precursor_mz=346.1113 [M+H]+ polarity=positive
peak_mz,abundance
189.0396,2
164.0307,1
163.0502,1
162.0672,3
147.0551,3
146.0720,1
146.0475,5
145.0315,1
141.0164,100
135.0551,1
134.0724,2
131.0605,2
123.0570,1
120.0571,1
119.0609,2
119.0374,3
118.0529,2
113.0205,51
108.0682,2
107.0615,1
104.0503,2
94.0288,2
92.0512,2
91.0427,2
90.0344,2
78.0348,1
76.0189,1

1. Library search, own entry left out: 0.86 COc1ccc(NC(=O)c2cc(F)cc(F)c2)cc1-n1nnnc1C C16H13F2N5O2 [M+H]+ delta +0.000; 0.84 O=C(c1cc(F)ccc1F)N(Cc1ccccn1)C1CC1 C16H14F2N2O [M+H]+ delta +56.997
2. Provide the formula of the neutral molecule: C16H13F2N5O2
3. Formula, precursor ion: C16H14F2N5O2+
4. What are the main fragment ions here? 141.0164 C7H3F2O+; 113.0205 C6H3F2+
5. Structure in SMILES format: COc1ccc(NC(=O)c2c(F)cccc2F)cc1-n1nnnc1C
6. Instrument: Bruker timsTOF Pro 2
7. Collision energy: 60 eV
8. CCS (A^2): 259.3
